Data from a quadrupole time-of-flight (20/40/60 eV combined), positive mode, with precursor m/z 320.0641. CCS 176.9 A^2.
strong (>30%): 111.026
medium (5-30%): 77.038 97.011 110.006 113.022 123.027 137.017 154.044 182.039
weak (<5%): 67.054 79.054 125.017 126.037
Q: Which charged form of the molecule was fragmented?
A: [M+H]+
Q: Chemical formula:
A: C13H13N5OS2
Q: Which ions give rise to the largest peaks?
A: 126.037 C6H8NS+; 111.026 C6H7S+; 97.011 C5H5S+
Q: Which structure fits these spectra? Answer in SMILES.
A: O=C(Cn1nnc(-c2cccs2)n1)NCCc1cccs1
